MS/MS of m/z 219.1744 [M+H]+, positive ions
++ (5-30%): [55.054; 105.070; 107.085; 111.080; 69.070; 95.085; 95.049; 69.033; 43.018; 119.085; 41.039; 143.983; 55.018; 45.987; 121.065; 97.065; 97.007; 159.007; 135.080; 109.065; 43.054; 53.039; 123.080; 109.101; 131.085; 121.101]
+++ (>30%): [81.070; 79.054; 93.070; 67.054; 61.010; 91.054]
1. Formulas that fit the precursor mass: C15H22O (+0.3 ppm), C12H23FO2 (-5.0 ppm)
2. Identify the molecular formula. C15H22O
3. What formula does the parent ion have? C15H23O+
4. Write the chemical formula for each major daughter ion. 107.085 C8H11+, 105.070 C8H9+, 93.070 C7H9+, 91.054 C7H7+, 81.070 C6H9+, 79.054 C6H7+, 67.054 C5H7+, 55.054 C4H7+
5. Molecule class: Lipids and lipid-like molecules > Prenol lipids > Sesquiterpenoids
6. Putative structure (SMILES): C=C(C)C1CCC2=CC(=O)CC(C)C2(C)C1
7. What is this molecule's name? Nootkatone
8. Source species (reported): Cyperus rotundus, Citrus maxima, Alpinia oxyphylla and 7 more
9. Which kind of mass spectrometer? Orbitrap ID-X
10. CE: 60% (normalized)
